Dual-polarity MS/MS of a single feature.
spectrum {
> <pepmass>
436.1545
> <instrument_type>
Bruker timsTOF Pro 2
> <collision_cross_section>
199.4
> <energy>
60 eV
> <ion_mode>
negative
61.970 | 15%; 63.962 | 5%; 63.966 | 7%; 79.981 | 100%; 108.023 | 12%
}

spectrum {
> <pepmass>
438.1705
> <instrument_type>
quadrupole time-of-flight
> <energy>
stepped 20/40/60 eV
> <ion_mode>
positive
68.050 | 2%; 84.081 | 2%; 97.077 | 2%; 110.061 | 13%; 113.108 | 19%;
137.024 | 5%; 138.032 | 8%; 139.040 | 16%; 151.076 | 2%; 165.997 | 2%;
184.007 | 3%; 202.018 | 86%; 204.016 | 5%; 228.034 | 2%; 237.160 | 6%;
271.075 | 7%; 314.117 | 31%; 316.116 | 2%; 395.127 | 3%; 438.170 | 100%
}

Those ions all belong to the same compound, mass 437.1618 from 436.1545 as [M-H]-; 437.1632 from 438.1705 as [M+H]+.
Question: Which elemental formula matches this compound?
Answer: C20H27N3O6S
Question: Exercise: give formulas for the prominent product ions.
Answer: from the [M+H]+ precursor, 314.117 C13H20N3O4S+, 237.160 C13H21N2O2+, 202.018 C7H8NO4S+, 113.108 C6H13N2+, 110.061 C6H8NO+
Question: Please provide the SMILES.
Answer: S(N)(=O)(=O)c1c(C)oc(C)c1C(=O)N1CCN(CCOc2cccc(OC)c2)CC1
